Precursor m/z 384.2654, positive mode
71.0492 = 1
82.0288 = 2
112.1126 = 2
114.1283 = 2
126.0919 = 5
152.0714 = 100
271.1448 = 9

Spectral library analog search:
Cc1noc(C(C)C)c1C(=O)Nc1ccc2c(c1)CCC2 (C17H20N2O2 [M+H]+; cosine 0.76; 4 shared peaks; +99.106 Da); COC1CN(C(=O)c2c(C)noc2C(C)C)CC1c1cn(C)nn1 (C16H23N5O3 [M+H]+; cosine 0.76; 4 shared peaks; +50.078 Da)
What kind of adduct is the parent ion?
[M+H]+
What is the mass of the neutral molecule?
383.2573
Formula:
C23H33N3O2
If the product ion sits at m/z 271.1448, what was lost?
C7H15N
Structure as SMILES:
Cc1noc(C(C)C)c1C(=O)NCc1ccc(CN2CC(C)CC(C)C2)cc1
Which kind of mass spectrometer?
Bruker timsTOF Pro 2
CE:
40 eV
CCS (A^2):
204.0
